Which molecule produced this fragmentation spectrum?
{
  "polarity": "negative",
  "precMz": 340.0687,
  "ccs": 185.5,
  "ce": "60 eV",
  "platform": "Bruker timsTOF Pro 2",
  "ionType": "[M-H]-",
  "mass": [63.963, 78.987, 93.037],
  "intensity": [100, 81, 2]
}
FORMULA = C15H19NO4S2
SMILES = Cc1ccc(-c2ccc(C(=O)NCC(C)(C)S(C)(=O)=O)s2)o1
